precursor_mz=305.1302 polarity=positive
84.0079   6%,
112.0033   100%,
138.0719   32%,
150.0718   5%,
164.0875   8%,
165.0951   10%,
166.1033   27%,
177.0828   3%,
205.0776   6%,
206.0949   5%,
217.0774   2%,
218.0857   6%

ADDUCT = [M+H]+
NEUTRAL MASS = 304.1223
FORMULA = C16H17FN2O3
SMILES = Cc1c(F)ccc2c1N(C(=O)c1coc(OCC)n1)CCC2
INSTRUMENT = Bruker timsTOF Pro 2
COLLISION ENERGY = 40 eV
CCS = 166.1
